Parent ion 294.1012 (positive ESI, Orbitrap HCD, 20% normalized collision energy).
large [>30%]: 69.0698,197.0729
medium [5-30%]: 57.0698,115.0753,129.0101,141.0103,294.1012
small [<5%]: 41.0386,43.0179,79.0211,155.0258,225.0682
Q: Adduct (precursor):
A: [M+H]+
Q: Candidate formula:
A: C14H16ClN3O2
Q: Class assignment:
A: Benzenoids / Phenol ethers
Q: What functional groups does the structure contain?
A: ketone; benzene ring; aryl chloride
Q: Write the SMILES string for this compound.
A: CC(C)(C)C(=O)C(Oc1ccc(Cl)cc1)n1cncn1
Q: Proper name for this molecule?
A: triadimefon
